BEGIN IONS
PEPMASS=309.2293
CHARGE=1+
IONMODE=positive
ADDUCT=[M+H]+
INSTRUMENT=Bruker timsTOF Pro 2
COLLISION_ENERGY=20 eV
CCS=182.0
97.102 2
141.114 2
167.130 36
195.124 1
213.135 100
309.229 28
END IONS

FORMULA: C16H28N4O2
SMILES: CC(OC1CCCCCC1)C(=O)Nc1nc(C(C)C)nn1C
